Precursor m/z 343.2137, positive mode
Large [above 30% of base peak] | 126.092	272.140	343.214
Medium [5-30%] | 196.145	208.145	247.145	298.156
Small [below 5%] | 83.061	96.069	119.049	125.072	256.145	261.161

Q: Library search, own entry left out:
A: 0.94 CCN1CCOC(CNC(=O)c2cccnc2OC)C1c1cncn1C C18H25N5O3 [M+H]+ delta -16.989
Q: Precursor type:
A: [M+H]+
Q: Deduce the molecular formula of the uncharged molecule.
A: C19H26N4O2
Q: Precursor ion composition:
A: C19H27N4O2+
Q: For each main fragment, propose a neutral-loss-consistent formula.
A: 272.140 C15H18N3O2+, 196.145 C10H18N3O+, 126.092 C7H12NO+
Q: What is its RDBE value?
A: 9
Q: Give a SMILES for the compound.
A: CCN1CCOC(CNC(=O)c2cccc(C)c2)C1c1cncn1C
Q: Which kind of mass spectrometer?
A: Bruker timsTOF Pro 2
Q: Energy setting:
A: 20 eV
Q: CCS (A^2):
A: 184.8
